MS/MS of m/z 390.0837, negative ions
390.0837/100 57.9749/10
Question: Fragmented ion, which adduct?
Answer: [M-H]-
Question: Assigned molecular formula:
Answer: C20H17N5S2
Question: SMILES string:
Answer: S=c1nc2[nH]c(N(Cc3ccccc3)Cc3ccccc3)ncc-2c(=S)[nH]1
Question: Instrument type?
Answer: Orbitrap ID-X
Question: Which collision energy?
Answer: NCE 20%
